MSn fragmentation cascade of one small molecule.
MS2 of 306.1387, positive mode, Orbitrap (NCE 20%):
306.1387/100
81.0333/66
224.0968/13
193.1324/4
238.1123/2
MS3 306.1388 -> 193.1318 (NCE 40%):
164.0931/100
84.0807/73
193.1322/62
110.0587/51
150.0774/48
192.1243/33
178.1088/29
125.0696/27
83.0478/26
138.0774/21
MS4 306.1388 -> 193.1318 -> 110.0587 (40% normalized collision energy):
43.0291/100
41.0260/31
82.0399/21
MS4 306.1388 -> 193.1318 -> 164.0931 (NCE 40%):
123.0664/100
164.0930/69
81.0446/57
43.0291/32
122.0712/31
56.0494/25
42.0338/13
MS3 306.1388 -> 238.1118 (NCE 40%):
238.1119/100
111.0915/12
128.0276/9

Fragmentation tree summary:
C14H20N5OS+ -(C5H5OS)-> C9H15N5+ -(C5H9N)-> C4H6N4+
C14H20N5OS+ -(C5H5OS)-> C9H15N5+ -(C2H5)-> C7H10N5+
C14H20N5OS+ -(C4H4O)-> C10H16N5S+
{"adduct": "[M+H]+", "formula": "C14H19N5OS", "smiles": "Nc1nc(CSCc2ccco2)nc(N2CCCCC2)n1"}
